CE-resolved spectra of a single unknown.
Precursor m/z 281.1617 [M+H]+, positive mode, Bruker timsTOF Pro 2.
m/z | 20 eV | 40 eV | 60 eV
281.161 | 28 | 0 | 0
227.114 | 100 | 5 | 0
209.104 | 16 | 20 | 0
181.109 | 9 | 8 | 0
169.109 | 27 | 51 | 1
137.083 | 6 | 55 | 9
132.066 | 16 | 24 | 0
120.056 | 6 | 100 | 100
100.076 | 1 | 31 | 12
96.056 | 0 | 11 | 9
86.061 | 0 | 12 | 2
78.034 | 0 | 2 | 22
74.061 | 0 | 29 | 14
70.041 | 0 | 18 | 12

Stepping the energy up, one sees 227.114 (C9H15N4O3+) lose its lead to 120.056 (C6H6N3+).
Annotate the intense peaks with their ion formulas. 227.114 C9H15N4O3+, 209.104 C9H13N4O2+, 169.109 C7H13N4O+, 137.083 C6H9N4+, 132.066 C5H10NO3+, 120.056 C6H6N3+, 100.076 C5H10NO+, 96.056 C4H6N3+. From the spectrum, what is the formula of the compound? C13H20N4O3. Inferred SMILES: COC1CC(c2ncn[nH]2)N(C(=O)COCC2CC2)C1. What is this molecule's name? 2-(cyclopropylmethoxy)-1-[(2S,4R)-4-methoxy-2-(1H-1,2,4-triazol-5-yl)pyrrolidin-1-yl]ethan-1-one.
